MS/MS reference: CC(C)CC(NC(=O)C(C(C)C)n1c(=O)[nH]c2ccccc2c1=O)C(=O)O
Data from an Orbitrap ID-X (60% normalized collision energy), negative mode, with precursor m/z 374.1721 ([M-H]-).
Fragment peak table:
41.9979 | 8; 130.0862 | 100; 156.0316 | 16; 160.0502 | 3; 161.0344 | 5; 168.0890 | 5; 171.0914 | 11; 199.0371 | 9; 199.0860 | 13; 212.0451 | 12; 242.0918 | 19
